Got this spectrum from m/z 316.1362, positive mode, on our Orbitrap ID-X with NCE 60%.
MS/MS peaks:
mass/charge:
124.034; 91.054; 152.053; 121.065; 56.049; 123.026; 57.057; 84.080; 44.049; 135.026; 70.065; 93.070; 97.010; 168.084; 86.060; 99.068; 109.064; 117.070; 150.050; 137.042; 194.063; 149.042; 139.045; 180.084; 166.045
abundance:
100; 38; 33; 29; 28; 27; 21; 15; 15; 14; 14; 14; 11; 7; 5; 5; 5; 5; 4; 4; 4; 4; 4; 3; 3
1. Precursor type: [M+H]+
2. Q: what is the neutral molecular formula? C18H21NO2S
3. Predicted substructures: amide, benzene ring, piperidine, thiophene
4. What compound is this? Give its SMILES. Cc1ccccc1OCC(=O)N1CCC(c2ccsc2)CC1
